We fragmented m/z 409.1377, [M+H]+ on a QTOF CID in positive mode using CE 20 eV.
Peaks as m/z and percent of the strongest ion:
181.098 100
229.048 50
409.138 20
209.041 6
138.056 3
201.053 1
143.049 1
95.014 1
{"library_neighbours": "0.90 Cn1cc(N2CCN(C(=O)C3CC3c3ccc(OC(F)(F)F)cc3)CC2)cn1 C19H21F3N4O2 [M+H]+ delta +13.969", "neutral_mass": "408.1297", "formula": "C20H19F3N2O4", "smiles": "O(c1ccc(C2CC2C(=O)N2CCN(C(=O)c3ccco3)CC2)cc1)C(F)(F)F"}
